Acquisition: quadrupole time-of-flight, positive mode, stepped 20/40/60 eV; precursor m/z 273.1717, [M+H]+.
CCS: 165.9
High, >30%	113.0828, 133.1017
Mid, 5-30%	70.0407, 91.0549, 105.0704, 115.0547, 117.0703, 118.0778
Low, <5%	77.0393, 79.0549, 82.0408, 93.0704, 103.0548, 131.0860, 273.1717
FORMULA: C15H20N4O
SMILES: O=C(Cc1c(C)cc(C)cc1C)N(C)Cc1nnc[nH]1
